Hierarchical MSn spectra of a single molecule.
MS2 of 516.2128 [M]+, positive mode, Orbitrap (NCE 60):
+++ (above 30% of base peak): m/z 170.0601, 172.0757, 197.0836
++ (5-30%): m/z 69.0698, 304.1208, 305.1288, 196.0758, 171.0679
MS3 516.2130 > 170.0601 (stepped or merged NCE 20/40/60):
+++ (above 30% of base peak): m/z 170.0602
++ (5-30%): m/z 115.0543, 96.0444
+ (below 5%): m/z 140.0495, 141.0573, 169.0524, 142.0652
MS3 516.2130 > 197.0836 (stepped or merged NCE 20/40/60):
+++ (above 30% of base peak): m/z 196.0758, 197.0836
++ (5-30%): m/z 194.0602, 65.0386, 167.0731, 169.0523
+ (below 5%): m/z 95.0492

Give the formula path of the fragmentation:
C29H30N3O6+ -(C18H22N2O5)-> C11H8NO+
C29H30N3O6+ -(C16H19N2O5)-> C13H11NO+
Anyone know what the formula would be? C29H30N3O6+
SMILES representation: CCN1C(=CC=Cc2oc3ccccc3[n+]2CCCCCC(=O)ON2C(=O)CCC2=O)Oc2ccccc21
Compound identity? CY2-SE
